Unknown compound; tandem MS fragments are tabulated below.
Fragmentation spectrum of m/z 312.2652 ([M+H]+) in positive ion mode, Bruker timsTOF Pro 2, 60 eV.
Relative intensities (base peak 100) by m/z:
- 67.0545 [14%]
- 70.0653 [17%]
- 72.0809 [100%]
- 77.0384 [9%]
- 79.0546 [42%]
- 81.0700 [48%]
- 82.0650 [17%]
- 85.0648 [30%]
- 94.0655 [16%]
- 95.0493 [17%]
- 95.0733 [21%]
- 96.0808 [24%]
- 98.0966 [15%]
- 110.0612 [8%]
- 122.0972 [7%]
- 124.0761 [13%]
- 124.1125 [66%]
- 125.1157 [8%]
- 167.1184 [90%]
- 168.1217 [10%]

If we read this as [M+H]+, the neutral should be 312.2652 - 1.0073 = 311.2579 Da.
Q: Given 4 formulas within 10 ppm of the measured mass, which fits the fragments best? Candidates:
C17H33N3O2 +2.1 ppm, 95%
C10H30FN9O +7.0 ppm, 21%
C12H31F2N7 -9.6 ppm, 21%
C15H32F3N3 +9.9 ppm, 17%
m/z 110.0612 unexplained by C12H31F2N7; explained by C17H33N3O2 as C6H8NO+.
Fragment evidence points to C17H33N3O2; deviation +2.1 ppm, 3 rings plus double bonds.
Assigned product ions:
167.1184 C9H15N2O+, loss of C8H19NO
124.1125 C8H14N+, loss of C9H20N2O2
96.0808 C6H10N+, loss of C11H24N2O2
85.0648 C5H9O+, loss of C12H25N3O
81.0700 C6H9+, loss of C11H25N3O2
79.0546 C6H7+, loss of C11H27N3O2
72.0809 C4H10N+, loss of C13H24N2O2
Rough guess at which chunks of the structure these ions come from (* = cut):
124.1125 *CCN1CCC(C*)CC1
85.0648 *C1(OC)CCC1
72.0809 *CCN(C)C
Answer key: N-({1-[2-(dimethylamino)ethyl]piperidin-4-yl}methyl)-2-(1-methoxycyclobutyl)acetamide (C17H33N3O2); SMILES COC1(CC(=O)NCC2CCN(CCN(C)C)CC2)CCC1
